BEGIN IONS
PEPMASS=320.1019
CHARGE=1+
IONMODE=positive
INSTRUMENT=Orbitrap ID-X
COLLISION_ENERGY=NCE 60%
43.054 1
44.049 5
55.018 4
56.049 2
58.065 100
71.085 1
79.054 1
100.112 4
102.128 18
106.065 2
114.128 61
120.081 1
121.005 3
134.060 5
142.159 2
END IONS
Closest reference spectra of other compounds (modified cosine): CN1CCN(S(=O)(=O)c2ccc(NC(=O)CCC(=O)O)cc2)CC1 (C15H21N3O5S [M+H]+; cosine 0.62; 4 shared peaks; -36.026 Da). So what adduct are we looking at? [M+H]+. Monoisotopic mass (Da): 319.0950. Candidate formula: C9H23NO7P2. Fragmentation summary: 114.128 C7H16N+; 102.128 C6H16N+; 100.112 C6H14N+; 58.065 C3H8N+; 44.049 C2H6N+. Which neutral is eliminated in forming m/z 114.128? C2H8O7P2. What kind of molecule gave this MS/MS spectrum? Bisphosphonates. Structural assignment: O=P(O)(O)C(O)(CCN(C)CCCCC)P(=O)(O)O. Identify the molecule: Ibandronic Acid.
